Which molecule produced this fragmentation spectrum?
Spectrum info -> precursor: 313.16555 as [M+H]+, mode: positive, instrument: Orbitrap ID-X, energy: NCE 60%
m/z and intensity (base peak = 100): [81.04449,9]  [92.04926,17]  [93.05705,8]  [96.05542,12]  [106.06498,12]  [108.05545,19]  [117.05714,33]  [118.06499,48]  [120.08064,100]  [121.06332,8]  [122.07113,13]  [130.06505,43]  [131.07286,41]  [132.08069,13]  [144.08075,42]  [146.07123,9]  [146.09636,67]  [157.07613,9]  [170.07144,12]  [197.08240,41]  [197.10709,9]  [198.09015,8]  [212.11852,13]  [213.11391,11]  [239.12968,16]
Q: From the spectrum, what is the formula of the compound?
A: C17H20N4O2
Q: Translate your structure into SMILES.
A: c1(C2CCCN(c3ccnc(C(=O)OCC)n3)C2)ccncc1
